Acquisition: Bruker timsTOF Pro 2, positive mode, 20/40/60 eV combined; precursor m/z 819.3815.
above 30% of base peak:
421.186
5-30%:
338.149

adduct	[2M+Na]+
formula	C21H26N4O4
groups	amide; benzene ring; piperidine
name	5-methyl-N-{1-[3-(phenylformamido)butanoyl]piperidin-4-yl}-1,2-oxazole-3-carboxamide
smiles	C(=O)(CC(C)NC(=O)c1ccccc1)N1CCC(NC(=O)c2cc(C)on2)CC1
